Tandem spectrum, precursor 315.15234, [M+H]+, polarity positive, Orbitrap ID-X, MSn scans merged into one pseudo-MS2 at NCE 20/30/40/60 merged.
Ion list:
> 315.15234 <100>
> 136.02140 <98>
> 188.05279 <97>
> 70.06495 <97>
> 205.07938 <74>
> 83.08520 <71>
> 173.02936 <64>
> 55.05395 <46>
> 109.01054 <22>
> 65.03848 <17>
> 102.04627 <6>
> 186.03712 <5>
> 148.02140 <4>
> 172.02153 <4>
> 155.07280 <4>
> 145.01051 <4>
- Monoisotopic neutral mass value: 314.1453
- PRECURSOR_FORMULA: C18H23N2OS+
- What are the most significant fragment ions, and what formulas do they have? 205.07938 C11H13N2S+; 188.05279 C11H10NS+; 136.02140 C7H6NS+; 83.08520 C6H11+; 70.06495 C4H8N+
- Note: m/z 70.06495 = C4H8N+
- What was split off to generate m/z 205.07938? C7H10O
- Which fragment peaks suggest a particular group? 70.06495 = pyrrolinium (proline/pyrrolidine immonium)
- Molecular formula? C18H22N2OS
- How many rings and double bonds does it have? 9
- List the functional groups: amide; benzene ring; pyrrolidine; thiazole
- Proposed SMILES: O=C(C1CCCCC1)N1CCCC1c1nc2ccccc2s1
